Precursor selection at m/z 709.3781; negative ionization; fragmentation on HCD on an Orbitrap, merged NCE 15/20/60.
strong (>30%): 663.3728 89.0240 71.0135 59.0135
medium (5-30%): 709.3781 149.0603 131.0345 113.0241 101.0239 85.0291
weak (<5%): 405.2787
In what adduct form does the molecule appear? [M+HCOO]-. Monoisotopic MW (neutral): 664.3823. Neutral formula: C36H56O11. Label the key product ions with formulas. 663.3728 C36H55O11-, 131.0345 C5H7O4-, 113.0241 C5H5O3-, 101.0239 C4H5O3-, 89.0240 C3H5O3-, 85.0291 C4H5O2-, 71.0135 C3H3O2-, 59.0135 C2H3O2-. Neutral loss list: CH2O2 (formic acid from the adduct) to 663.3728. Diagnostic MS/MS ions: 59.0135 = acetate or sugar cross-ring ion. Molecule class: Lipids and lipid-like molecules > Prenol lipids > Triterpenoids. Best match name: Esculentoside B. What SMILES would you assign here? C1C2C3=CCC4C5(C)CC(O)C(OC6OCC(O)C(O)C6O)C(C)(CO)C5CCC4(C)C3(C)CCC2(C(=O)O)CCC1(C)C(=O)OC. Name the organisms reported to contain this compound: Phytolacca americana, Phytolacca acinosa, Phytolacca tetramera and 2 more.
